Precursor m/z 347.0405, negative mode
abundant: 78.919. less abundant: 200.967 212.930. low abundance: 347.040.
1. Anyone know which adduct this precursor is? [M-H]-
2. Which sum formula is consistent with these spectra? C16H17BrN2O2
3. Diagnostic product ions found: 78.919 = bromide
4. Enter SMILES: Cn1cc(NC(=O)CCCc2ccccc2)cc(Br)c1=O
5. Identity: N-(5-bromo-1-methyl-6-oxo-1,6-dihydropyridin-3-yl)-4-phenylbutanamide
6. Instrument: Bruker timsTOF Pro 2
7. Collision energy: 40 eV
8. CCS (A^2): 180.2
